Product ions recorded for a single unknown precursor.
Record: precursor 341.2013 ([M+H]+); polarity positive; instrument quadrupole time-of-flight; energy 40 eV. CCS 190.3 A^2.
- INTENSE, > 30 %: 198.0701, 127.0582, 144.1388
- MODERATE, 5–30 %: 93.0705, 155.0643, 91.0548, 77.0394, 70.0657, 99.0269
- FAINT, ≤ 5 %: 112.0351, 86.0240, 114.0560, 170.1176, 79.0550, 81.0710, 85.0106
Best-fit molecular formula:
C16H28N4O2S
Top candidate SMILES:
CC(C)COC1CCN(C(=O)NCc2nnc(C(C)(C)C)s2)C1
